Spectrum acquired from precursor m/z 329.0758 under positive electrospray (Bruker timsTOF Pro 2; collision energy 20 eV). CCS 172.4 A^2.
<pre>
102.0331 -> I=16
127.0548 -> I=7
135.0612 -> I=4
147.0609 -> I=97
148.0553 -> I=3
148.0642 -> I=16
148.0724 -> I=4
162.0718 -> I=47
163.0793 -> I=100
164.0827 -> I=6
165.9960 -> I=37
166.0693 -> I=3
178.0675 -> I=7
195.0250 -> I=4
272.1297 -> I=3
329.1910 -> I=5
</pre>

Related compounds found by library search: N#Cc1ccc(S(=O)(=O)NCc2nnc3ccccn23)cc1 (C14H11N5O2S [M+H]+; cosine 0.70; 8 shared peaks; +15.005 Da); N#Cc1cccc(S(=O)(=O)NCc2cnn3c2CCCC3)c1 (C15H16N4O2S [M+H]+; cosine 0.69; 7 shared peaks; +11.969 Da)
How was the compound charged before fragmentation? [M+H-H2O]+
Mass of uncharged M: 346.0787
Which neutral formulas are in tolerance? C18H19O3PS (-0.5 ppm), C7H11ClF4N10 (-0.6 ppm), C17H15FN2O3S (+1.0 ppm), C15H17F3N2S2 (+1.6 ppm), C10H15F4N4O3P (-7.8 ppm); 111 CHNOPSFCl formulas within 10 ppm
Formula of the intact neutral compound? C17H15FN2O3S
MS2 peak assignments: 163.0793 C10H10FN+; 162.0718 C10H9FN+; 147.0609 C10H8F+
Any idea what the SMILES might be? O=S(=O)(c1ccc(C#N)cc1)N1CC(O)CC1c1ccc(F)cc1
